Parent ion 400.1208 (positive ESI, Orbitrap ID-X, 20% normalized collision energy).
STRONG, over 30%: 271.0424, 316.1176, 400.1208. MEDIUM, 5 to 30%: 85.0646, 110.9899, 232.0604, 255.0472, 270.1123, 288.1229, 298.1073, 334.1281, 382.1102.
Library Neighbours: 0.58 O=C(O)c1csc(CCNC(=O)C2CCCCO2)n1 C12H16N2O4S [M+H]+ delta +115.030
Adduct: [M+H]+
Formula: C21H21NO5S
Precursor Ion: C21H22NO5S+
Neutral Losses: H2O (water) to 382.1102
Rdbe: 12
Groups: lactam, ketone, methoxy, benzene ring, thiophene
Smiles: COc1cccc(C2C(C(=O)c3cccs3)=C(O)C(=O)N2CC2CCCO2)c1
